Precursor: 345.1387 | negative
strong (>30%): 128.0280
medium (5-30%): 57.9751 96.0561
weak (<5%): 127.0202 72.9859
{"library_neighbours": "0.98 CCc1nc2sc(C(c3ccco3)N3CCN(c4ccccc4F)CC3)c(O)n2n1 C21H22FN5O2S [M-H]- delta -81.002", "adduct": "[M-H]-", "neutral_mass": "346.1463", "formula": "C17H22N4O2S", "groups": "tertiary amine, piperidine, furan, thiazole", "smiles": "CCc1nc2sc(C(c3ccco3)N3CCCC(C)C3)c(O)n2n1", "instrument": "Orbitrap ID-X", "collision_energy": "60% (normalized)"}
